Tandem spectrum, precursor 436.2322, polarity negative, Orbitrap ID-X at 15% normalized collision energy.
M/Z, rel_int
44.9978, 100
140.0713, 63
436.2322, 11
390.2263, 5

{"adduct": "[M+HCOO]-", "candidate_formulas": "C20H32F3NO3 (+1.5 ppm), C15H33ClF3N5O (+3.6 ppm), C20H35F2NO2S (-4.2 ppm), C22H33NO5 (-4.8 ppm); 19 CHNOPSFCl formulas within 5 ppm", "formula": "C22H33NO5", "precursor_ion": "C23H34NO7-", "fragments": "390.2263 C22H32NO5-, 140.0713 C7H10NO2-, 44.9978 CHO2-", "neutral_losses": "CH2O2 (formic acid from the adduct) to 390.2263", "class": "Organoheterocyclic compounds / Naphthofurans", "np_class": "Terpenoids; Sesquiterpenoids", "smiles": "CC(=O)NC(C(=O)OC1CCC(C)(C)C2CC=C3C(=O)OCC3C12C)C(C)C", "name": "Berkedrimane A"}
